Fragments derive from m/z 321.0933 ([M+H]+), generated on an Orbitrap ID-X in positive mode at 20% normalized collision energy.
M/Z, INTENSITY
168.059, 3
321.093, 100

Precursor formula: C15H18ClN4S+. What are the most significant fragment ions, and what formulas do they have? 168.059 C7H10N3S+. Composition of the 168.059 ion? C7H10N3S+. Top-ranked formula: C15H17ClN4S. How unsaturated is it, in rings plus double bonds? 9. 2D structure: C1(c2nnc(N3CCN(c4cccc(Cl)c4)CC3)s2)CC1.
